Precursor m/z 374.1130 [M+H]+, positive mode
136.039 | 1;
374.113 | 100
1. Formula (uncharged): C21H15N3O4
2. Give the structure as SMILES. O=C(O)c1ccc(-n2nc(-c3ccccc3O)nc2-c2ccccc2O)cc1
3. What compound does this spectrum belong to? Deferasirox
4. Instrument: Orbitrap ID-X
5. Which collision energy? 30% (normalized)
